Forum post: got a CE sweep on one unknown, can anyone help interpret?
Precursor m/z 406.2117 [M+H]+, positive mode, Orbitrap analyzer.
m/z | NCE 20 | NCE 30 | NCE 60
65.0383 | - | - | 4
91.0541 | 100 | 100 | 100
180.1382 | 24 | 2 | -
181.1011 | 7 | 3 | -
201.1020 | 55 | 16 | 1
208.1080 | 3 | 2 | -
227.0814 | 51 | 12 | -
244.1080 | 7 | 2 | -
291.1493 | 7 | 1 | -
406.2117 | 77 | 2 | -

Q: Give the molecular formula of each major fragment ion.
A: 227.0814 C13H11N2O2+; 201.1020 C12H13N2O+; 180.1382 C11H18NO+; 91.0541 C7H7+
Q: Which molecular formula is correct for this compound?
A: C24H27N3O3
Q: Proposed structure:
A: CC(C)(COCc1ccccc1)NC(=O)Nc1ccc(=O)n(Cc2ccccc2)c1
